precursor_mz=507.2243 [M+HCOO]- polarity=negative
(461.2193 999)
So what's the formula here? C26H30N4O4. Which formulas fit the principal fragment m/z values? 461.2193 C26H29N4O4-. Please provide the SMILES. Cc1cc(C)cc(C(=O)N2CCCC(C(=O)NCc3cccc(C4(C)NC(=O)NC4=O)c3)C2)c1. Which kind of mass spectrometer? Orbitrap ID-X. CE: 20% (normalized).
